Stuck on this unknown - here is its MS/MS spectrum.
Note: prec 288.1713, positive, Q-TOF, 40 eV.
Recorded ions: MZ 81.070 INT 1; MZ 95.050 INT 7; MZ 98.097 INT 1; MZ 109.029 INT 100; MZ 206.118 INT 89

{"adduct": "[M+H]+", "formula": "C16H21N3O2", "groups": "amide, piperidine, furan, pyrazole", "smiles": "Cc1cnn(CC2CCCCN2C(=O)c2ccc(C)o2)c1", "name": "2-[(4-methyl-1H-pyrazol-1-yl)methyl]-1-(5-methylfuran-2-carbonyl)piperidine"}
